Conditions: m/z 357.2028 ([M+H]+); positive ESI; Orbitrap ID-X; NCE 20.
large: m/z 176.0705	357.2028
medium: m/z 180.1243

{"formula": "C18H24N6O2", "smiles": "CN(C)C(=O)c1ccc(C(=O)N2CCC(c3nc(N)n(C)n3)CC2)cc1", "name": "4-[4-(5-imino-1-methyl-2,5-dihydro-1H-1,2,4-triazol-3-yl)piperidine-1-carbonyl]-N,N-dimethylbenzamide"}
